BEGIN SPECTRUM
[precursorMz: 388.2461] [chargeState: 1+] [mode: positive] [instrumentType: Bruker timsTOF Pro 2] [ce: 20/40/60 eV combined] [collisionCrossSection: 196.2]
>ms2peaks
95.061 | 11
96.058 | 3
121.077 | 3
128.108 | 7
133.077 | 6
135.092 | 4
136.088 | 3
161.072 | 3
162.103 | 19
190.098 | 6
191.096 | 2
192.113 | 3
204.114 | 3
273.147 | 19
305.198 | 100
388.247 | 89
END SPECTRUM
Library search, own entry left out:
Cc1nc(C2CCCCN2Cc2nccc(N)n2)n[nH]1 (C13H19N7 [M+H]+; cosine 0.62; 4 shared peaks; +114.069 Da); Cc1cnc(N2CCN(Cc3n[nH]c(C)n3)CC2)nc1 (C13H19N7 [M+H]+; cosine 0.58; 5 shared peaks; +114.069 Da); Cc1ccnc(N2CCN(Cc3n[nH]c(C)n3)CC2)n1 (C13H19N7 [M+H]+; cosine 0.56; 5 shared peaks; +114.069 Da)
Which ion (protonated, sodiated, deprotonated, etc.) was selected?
[M+H]+
Exact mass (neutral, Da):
387.2383
Which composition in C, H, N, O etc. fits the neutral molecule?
C19H29N7O2
Which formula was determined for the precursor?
C19H30N7O2+
Fragmentation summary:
305.198 C16H25N4O2+, 273.147 C13H17N6O+, 162.103 C9H12N3+
Deduced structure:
c1c(C2CN(Cc3ncnn3C)CC2C(=O)N2CCOCC2(C)C)cnn1C
